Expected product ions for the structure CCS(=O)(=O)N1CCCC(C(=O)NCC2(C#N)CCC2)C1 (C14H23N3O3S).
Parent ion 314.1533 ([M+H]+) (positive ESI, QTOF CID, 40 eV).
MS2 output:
Abundant, 30-100%: m/z 84.082 [C5H10N+], 122.028 [C3H8NO2S+], 176.075 [C7H14NO2S+]
Less abundant, 5-30%: m/z 82.066 [C5H8N+], 83.074 [C5H9N+], 112.113 [C7H14N+]
Low abundance, 0-5%: m/z 112.076 [C6H10NO+], 148.043 [C5H10NO2S+]
Collision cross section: 169.8
